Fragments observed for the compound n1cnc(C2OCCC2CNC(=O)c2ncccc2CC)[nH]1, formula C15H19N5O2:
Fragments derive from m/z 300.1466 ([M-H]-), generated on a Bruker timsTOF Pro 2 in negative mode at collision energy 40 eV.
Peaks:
intense | 108.0570 [C5H6N3-],138.0665 [C6H8N3O-]
moderate | 149.0679,149.0736 [C8H9N2O-],300.1439 [C15H18N5O2-]
faint | 120.0567 [C6H6N3-]
